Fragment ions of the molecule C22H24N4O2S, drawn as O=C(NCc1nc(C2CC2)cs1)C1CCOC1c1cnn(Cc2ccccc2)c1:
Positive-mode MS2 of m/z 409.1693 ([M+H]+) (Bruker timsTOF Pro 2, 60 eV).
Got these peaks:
<peak mz="91.0542" i="100"/>, <peak mz="94.0650" i="6"/>, <peak mz="97.0107" i="29"/>, <peak mz="97.0284" i="21"/>, <peak mz="98.0185" i="27"/>, <peak mz="104.0497" i="4"/>, <peak mz="105.0572" i="5"/>, <peak mz="110.0062" i="5"/>, <peak mz="110.0185" i="5"/>, <peak mz="111.0262" i="13"/>, <peak mz="138.0376" i="73"/>, <peak mz="140.0345" i="4"/>
